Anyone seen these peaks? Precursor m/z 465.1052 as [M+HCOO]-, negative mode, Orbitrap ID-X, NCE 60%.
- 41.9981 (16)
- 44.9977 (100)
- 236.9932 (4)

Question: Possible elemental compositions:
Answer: C14H30ClN2O4PS2 (-0.8 ppm), C21H22ClFN2O2S (-1.1 ppm), C14H24ClF6O3P (+3.4 ppm), C18H23ClF2N2O3S (-3.8 ppm), C15H26F2O7S2 (-4.3 ppm); 118 CHNOPSFCl formulas within 5 ppm
Question: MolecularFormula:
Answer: C21H22ClFN2O2S
Question: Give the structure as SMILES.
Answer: CC(=O)NC1CCC(NC(=O)c2c(F)cccc2Sc2ccc(Cl)cc2)CC1
